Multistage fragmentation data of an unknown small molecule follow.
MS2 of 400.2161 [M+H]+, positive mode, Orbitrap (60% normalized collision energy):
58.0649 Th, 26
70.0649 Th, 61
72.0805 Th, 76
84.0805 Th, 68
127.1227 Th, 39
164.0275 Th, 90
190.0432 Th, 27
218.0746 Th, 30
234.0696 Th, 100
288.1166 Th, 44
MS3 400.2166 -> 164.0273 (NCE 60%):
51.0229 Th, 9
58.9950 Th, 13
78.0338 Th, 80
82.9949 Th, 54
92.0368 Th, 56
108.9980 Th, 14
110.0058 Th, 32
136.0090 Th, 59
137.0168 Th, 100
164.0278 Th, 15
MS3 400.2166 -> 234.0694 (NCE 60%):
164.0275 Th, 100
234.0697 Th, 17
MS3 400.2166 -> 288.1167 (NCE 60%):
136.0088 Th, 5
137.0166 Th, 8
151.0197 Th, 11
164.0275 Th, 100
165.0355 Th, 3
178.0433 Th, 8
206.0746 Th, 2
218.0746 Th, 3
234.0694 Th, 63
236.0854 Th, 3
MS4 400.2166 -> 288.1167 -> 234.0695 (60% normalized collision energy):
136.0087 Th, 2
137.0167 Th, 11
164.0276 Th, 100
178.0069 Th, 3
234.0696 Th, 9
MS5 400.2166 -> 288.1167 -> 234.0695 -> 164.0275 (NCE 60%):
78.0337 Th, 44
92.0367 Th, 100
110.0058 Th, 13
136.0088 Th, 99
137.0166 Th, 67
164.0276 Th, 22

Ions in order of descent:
C21H30N5OS+ -(C14H24N2O)-> C7H6N3S+
C21H30N5OS+ -(C10H18N2)-> C11H12N3OS+
C21H30N5OS+ -(C6H12N2)-> C15H18N3OS+ -(C4H6)-> C11H12N3OS+ -(C4H6O)-> C7H6N3S+
Q: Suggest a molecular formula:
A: C21H29N5OS
Q: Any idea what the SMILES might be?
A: CCN1CCN(CC#CCOC2CCN(c3nc4cnccc4s3)CC2)CC1
